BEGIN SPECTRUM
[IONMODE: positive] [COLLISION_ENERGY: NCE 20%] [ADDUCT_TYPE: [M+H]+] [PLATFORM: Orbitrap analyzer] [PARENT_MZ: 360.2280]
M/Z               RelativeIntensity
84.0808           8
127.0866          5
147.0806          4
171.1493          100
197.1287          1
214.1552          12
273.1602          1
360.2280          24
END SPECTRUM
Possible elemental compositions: C20H29N3O3 (-0.5 ppm), C17H33ClF3NO (+1.2 ppm), C15H29F4N3O2 (+3.2 ppm), C20H32ClF2N (+4.4 ppm); 15 CHNOPSFCl formulas within 5 ppm
Determine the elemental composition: C20H29N3O3
In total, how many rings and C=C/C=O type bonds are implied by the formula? 8
Resolved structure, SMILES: COc1cccc2c1CCC2NC(=O)N1CCCC1CN1CCOCC1
